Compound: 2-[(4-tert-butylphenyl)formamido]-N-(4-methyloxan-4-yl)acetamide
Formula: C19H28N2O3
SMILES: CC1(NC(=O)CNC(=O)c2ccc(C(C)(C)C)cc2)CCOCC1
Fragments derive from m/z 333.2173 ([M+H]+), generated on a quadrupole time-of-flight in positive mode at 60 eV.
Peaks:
**INTENSE, >30%** 161.097 [C11H13O+] 146.074 [C10H10O+] 118.078 [C9H10+] 105.071
**MODERATE, 5-30%** 133.102 [C10H13+] 117.070 [C9H9+] 91.055
**FAINT, <5%** 131.086 [C10H11+] 115.055 [C9H7+] 103.055 93.071 81.070 [C6H9+] 79.055 [C6H7+] 77.039 [C6H5+]
CCS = 194.1
